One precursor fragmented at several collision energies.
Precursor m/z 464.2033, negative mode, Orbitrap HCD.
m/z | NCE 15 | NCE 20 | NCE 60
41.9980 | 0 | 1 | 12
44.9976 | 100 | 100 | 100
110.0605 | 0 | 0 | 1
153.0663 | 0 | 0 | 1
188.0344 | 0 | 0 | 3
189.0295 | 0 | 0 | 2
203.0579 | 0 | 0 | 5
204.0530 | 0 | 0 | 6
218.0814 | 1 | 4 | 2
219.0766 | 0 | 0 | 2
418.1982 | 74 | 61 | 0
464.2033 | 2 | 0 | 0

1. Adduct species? [M+HCOO]-
2. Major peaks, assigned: 418.1982 C21H28N3O6-, 44.9976 CHO2-, 41.9980 CNO-
3. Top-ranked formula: C21H29N3O6
4. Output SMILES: CCOC(=O)C1CCN(C(=O)NC2CC(=O)N(c3ccc(OC)c(OC)c3)C2)CC1
